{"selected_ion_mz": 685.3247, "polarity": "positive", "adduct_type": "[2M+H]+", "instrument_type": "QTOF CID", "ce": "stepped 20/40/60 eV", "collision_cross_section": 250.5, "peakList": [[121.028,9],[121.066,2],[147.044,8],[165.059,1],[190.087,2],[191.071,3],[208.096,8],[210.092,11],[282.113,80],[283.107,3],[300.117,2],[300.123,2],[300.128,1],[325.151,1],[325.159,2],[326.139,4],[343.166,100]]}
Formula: C19H22N2O4
Smiles: Cc1cccc(NC(=O)C(C)Oc2cccc(C(=O)NCCO)c2)c1
Name: N-(2-hydroxyethyl)-3-{1-[(3-methylphenyl)carbamoyl]ethoxy}benzamide
